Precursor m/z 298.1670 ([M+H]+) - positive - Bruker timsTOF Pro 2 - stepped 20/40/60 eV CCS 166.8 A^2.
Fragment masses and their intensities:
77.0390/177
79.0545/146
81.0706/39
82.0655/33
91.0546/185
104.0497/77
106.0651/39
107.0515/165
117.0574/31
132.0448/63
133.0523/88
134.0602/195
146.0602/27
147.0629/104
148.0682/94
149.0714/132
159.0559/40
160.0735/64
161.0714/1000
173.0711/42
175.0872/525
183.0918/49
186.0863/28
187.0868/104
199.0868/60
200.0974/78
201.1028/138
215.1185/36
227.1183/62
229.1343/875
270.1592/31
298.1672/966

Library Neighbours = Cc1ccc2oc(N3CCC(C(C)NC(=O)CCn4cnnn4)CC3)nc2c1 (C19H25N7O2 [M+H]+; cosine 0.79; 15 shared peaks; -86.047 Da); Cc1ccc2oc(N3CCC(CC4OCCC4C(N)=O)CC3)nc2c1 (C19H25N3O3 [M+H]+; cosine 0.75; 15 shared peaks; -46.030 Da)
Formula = C16H19N5O
Diagnostic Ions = 77.0390 = phenyl
Smiles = c1c(C)ccc2oc(N3CCC(Cn4ccnn4)CC3)nc12
Name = 5-methyl-2-{4-[(1H-1,2,3-triazol-1-yl)methyl]piperidin-1-yl}-1,3-benzoxazole
